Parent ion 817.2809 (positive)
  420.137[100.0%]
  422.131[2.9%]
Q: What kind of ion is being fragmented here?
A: [2M+Na]+
Q: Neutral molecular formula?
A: C21H23N3O3S
Q: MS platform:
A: Bruker timsTOF Pro 2
Q: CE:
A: 20 eV
Q: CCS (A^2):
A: 255.0
